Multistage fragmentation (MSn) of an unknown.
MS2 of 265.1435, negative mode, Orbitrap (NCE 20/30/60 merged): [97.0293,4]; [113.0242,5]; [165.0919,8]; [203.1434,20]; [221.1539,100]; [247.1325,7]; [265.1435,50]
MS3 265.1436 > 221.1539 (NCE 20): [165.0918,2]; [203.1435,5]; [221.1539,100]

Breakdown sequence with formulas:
C15H21O4- -(CO2)-> C14H21O2-
1. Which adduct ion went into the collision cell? [M-H]-
2. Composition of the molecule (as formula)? C15H22O4
3. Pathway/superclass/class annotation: Terpenoids / Sesquiterpenoids
4. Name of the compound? 5,9-dihydroxy-5,7,7-trimethyl-4,5a,6,8,8a,9-hexahydro-1H-azuleno[5,6-c]furan-3-one
5. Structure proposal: CC1(C)CC2C(O)C3=C(CC(C)(O)C2C1)C(=O)OC3
6. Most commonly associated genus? Lactarius
